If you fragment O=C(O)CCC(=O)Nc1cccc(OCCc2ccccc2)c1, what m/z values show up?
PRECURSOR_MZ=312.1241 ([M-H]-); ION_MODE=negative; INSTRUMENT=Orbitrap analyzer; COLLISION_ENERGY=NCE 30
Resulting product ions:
medium (5–30 %): [108.0448 [C6H6NO-] / 163.0631 [C9H9NO2-] / 164.0708 [C9H10NO2-] / 212.1071 [C14H14NO-] / 294.1127 [C18H16NO3-] / 312.1230 [C18H18NO4-]]
strong (> 30 %): [99.0081 [C4H3O3-] / 268.1333 [C17H18NO2-]]
